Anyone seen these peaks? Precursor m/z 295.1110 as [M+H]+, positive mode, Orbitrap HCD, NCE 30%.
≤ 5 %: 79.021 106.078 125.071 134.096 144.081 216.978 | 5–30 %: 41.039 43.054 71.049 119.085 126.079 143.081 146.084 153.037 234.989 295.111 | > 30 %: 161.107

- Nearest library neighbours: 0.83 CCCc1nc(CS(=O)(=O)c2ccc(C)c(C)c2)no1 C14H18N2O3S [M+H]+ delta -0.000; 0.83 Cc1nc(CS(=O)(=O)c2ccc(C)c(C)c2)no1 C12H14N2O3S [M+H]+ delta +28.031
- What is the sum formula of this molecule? C14H18N2O3S
- Assign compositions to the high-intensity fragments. 153.037 C8H9OS+, 126.079 C6H10N2O+, 125.071 C6H9N2O+, 106.078 C8H10+, 43.054 C3H7+, 41.039 C3H5+
- Compound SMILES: Cc1ccc(S(=O)(=O)Cc2noc(C(C)C)n2)cc1C
